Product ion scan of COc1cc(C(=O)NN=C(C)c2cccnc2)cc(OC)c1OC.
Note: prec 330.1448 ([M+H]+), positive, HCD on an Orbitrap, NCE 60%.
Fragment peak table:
mz,intensity,formula
78.033,15,C5H4N+
79.041,9,C5H5N+
79.054,30,
81.033,22,
81.069,13,
95.049,14,
96.057,18,
109.064,21,C7H9O+
122.036,21,
124.051,35,
139.075,42,C8H11O2+
151.039,10,C8H7O3+
152.046,71,
167.070,28,C9H11O3+
195.065,100,C10H11O4+
